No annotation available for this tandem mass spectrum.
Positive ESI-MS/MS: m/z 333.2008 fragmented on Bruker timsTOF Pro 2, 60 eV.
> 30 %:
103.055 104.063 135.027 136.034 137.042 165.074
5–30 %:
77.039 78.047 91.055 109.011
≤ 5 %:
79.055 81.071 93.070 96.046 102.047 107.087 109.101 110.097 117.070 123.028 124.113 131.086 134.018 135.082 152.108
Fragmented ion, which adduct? [M+H]+
Enter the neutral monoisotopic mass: 332.1922
Formula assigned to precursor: C19H29N2OS+
Propose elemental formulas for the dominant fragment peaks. 165.074 C10H13S+, 137.042 C8H9S+, 136.034 C8H8S+, 135.027 C8H7S+, 109.011 C6H5S+, 104.063 C8H8+, 103.055 C8H7+, 91.055 C7H7+
What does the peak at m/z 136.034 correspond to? C8H8S+
Which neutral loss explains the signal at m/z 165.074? C9H16N2O
Telltale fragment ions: 91.055 = benzyl/tropylium; 77.039 = phenyl
Give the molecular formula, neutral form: C19H28N2OS
What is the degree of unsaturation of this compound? 7
What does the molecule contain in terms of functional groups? amide, secondary amine, thioether, benzene ring, piperidine, pyrrolidine
Structure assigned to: 2-{8-azabicyclo[3.2.1]octan-3-yl}-N-{1-[4-(ethylsulfanyl)phenyl]ethyl}acetamide
Report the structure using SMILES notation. CCSc1ccc(C(C)NC(=O)CC2CC3CCC(C2)N3)cc1
